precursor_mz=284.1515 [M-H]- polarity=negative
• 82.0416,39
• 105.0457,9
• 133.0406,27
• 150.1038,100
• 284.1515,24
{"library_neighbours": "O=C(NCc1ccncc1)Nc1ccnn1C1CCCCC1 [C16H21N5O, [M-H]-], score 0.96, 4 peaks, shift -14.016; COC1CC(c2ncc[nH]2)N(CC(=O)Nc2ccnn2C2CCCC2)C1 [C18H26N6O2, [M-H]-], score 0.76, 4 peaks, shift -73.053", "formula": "C15H19N5O", "fragments": "150.1038 C8H12N3-; 133.0406 C7H5N2O-; 105.0457 C6H5N2-; 82.0416 C3H4N3-", "smiles": "O=C(NCc1ccncc1)Nc1ccnn1C1CCCC1", "instrument": "Bruker timsTOF Pro 2", "collision_energy": "20 eV", "ccs": "173.7"}
